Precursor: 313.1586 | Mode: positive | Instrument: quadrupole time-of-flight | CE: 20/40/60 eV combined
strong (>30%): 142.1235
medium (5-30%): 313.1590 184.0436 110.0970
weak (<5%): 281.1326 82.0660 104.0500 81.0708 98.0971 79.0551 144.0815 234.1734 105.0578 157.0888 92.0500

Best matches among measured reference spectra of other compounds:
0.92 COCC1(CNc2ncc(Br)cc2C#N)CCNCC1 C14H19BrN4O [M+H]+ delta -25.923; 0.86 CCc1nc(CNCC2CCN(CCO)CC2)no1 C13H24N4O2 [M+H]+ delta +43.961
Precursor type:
[M+H]+
Identify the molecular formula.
C15H24N2O3S
Major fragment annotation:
281.1326 C14H21N2O2S+, 184.0436 C8H10NO2S+, 142.1235 C8H16NO+, 110.0970 C7H12N+, 82.0660 C5H8N+
Annotated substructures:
sulfone, methoxy, secondary amine, aniline nitrogen, benzene ring, piperidine
Title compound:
2-methanesulfonyl-N-{[4-(methoxymethyl)piperidin-4-yl]methyl}aniline
Molecular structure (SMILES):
C(OC)C1(CNc2ccccc2S(C)(=O)=O)CCNCC1
